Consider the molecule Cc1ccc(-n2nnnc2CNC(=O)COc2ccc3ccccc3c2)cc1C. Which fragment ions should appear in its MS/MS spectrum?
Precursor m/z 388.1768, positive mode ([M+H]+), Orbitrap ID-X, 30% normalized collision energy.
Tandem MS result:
(42.0336, 6.5) "C2H4N+", (147.0912, 41.4), (157.0643, 36.1) "C11H9O+", (159.0912, 100.0), (160.0991, 6.5), (174.1023, 14.3), (185.0594, 19.6) "C12H9O2+", (186.0783, 17.1)
